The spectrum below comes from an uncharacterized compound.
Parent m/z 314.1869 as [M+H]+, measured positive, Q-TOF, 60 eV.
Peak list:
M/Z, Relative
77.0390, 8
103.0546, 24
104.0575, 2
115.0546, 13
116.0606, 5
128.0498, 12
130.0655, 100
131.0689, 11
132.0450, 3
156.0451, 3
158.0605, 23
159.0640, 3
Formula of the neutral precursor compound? C18H23N3O2
Propose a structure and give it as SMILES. C1(C)(CCC)C(=O)NCCN1Cc1cc2ccccc2[nH]c1=O
